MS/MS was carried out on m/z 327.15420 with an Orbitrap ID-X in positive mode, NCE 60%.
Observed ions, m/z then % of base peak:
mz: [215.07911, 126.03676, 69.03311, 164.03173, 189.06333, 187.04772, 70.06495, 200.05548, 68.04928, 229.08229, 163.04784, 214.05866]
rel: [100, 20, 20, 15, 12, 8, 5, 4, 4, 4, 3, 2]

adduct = [M+H]+
formula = C14H17F3N6
rdbe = 8
smiles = N1(CCn2ccnn2)CCN(c2ccc(C(F)(F)F)cn2)CC1
